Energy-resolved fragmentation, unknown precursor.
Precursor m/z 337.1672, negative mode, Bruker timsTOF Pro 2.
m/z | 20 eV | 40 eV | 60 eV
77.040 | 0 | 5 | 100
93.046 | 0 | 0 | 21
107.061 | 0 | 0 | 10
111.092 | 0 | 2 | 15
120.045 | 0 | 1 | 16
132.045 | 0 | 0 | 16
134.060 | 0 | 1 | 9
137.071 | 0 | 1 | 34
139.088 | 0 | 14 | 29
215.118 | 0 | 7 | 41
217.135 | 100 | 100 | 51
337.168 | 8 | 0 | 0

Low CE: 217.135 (C13H17N2O-) most intense. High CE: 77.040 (C6H5-) most intense.
Q: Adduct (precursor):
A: [M-H]-
Q: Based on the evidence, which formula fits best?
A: C19H22N4O2
Q: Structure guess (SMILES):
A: C(NC(=O)c1ccccc1)C1CCCCN1C(=O)Nc1cccnc1
